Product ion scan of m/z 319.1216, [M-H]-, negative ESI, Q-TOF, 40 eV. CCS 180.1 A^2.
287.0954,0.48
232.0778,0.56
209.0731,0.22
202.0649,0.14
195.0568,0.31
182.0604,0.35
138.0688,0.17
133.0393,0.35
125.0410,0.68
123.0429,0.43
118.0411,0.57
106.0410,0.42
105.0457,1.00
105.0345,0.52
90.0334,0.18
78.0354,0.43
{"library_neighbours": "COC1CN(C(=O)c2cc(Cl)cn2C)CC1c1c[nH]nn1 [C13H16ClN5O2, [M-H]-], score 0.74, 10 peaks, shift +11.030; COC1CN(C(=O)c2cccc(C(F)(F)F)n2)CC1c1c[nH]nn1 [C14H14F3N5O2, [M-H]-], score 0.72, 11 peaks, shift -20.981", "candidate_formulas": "C15H17FN4O3 (+1.3 ppm), C9H23Cl2FN6O (-1.8 ppm), C12H18F2N4O4 (-2.3 ppm); 50 CHNOPSFCl formulas within 10 ppm", "formula": "C15H17FN4O3", "smiles": "COC1CN(C(=O)c2ccc(CO)c(F)c2)CC1c1c[nH]nn1"}
